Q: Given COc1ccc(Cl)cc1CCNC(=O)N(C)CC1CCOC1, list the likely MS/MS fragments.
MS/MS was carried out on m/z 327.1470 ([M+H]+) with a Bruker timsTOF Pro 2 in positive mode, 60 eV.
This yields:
mz=67.054, ab=10
mz=77.039, ab=41
mz=83.049, ab=53
mz=91.055, ab=23
mz=102.047, ab=7
mz=103.055, ab=100
mz=116.108, ab=16
mz=118.041, ab=9
mz=119.050, ab=20
mz=133.065, ab=11
mz=134.073, ab=35
mz=139.033, ab=6
mz=154.019, ab=59
mz=169.042, ab=17
